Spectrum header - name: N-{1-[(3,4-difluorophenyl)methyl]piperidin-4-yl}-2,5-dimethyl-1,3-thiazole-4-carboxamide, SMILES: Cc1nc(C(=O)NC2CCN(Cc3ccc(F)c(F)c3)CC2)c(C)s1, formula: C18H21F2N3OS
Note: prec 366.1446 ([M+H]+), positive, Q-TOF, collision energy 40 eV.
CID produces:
82.0655,2 "C5H8N+";
127.0361,100 "C7H5F2+";
139.0330,5 "C6H7N2S+";
140.0172,12 "C6H6NOS+";
210.1097,24 "C12H14F2N+"
Collision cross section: 185.2
